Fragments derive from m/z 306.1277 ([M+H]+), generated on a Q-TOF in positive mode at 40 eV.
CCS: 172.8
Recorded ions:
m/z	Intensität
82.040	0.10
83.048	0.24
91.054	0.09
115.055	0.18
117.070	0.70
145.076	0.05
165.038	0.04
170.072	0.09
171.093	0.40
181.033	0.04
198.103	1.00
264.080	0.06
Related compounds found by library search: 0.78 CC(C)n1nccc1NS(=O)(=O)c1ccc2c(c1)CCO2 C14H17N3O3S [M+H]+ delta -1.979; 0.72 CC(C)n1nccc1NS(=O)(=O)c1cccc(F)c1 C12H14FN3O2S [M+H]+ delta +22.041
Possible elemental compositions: C7H21ClFN7OS (+1.1 ppm), C15H19N3O2S (+2.1 ppm), C10H20ClN7S (+4.9 ppm), C9H19ClF3N5O (-8.5 ppm); 40 CHNOPSFCl formulas within 10 ppm
Which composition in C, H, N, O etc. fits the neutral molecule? C15H19N3O2S
Key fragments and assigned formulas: 117.070 C9H9+; 115.055 C9H7+; 82.040 C3H4N3+
Anything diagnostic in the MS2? 91.054 = benzyl/tropylium
What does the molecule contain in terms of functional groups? sulfonamide, benzene ring, pyrazole
Enter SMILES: CC(C)n1nccc1NS(=O)(=O)c1ccc2c(c1)CCC2
Best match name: N-[1-(propan-2-yl)-1H-pyrazol-5-yl]-2,3-dihydro-1H-indene-5-sulfonamide
